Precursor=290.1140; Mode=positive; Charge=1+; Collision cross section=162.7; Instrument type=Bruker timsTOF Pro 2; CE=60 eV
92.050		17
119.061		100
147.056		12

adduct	[M+H]+
formula	C14H15N3O4
smiles	O=C(O)CN(C(=O)Cn1c(=O)[nH]c2ccccc21)C1CC1
name	2-[N-cyclopropyl-2-(2-oxo-2,3-dihydro-1H-1,3-benzodiazol-1-yl)acetamido]acetic acid
